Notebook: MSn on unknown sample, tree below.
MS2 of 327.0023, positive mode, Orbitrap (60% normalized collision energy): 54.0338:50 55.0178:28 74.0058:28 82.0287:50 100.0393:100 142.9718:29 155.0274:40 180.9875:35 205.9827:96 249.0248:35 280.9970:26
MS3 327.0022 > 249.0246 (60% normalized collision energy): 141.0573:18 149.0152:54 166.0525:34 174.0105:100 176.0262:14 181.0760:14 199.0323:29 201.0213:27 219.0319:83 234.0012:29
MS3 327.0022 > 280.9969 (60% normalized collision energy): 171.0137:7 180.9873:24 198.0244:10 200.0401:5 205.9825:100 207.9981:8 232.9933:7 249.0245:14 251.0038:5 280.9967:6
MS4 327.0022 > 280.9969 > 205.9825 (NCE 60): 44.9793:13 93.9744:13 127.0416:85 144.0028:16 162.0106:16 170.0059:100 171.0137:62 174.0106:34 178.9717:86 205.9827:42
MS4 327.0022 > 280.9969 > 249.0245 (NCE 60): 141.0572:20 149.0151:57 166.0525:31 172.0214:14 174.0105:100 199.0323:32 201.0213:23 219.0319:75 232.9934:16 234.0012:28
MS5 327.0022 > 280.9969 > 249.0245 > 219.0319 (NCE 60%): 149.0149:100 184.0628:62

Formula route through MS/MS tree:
C13H12ClN2O2S2+ -(CH2O2)-> C12H10ClN2S2+ -(C2H5NS)-> C10H5ClNS+
C13H12ClN2O2S2+ -(CH2O2)-> C12H10ClN2S2+ -(S)-> C12H10ClN2S+
Adduct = [M+H]+
Formula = C13H11ClN2O2S2
Smiles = CSc1ncc(CC(=O)O)c(Sc2ccc(Cl)cc2)n1
Name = [4-[(4-chlorophenyl)sulfanyl]-2-(methylsulfanyl)-5-pyrimidinyl]acetic acid
